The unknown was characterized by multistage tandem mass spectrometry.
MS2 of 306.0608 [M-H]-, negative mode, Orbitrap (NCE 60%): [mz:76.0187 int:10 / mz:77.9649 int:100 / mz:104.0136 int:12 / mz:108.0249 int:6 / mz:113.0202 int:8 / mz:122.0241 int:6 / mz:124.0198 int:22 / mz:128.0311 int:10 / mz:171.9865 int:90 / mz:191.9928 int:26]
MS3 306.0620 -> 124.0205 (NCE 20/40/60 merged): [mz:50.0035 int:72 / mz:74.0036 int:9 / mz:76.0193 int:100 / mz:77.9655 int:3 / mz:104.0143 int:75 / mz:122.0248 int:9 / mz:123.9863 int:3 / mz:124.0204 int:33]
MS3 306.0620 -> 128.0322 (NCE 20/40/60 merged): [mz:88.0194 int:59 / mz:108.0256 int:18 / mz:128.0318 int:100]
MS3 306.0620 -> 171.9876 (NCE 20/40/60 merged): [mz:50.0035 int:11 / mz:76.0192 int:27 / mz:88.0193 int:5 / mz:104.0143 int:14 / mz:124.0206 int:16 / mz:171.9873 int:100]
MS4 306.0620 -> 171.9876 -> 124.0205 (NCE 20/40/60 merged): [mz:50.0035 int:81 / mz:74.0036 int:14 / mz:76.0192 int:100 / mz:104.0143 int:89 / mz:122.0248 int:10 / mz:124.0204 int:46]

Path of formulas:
C12H14F2NO4S- -(C6H11FO2)-> C6H3FNO2S- -(OS)-> C6H3FNO-
Give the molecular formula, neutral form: C12H15F2NO4S. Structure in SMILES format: CCC(C)(CNS(=O)(=O)c1ccc(F)cc1F)C(=O)O.
